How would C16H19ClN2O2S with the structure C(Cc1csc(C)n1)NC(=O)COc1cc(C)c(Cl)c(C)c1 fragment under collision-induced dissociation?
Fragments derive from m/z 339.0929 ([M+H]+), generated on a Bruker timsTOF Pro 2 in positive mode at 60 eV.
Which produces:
139.031 61
126.038 90
125.030 23
124.021 18
114.038 20
113.030 17
105.070 17
103.055 71
85.011 100
84.003 38
77.039 34
CCS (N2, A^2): 186.0
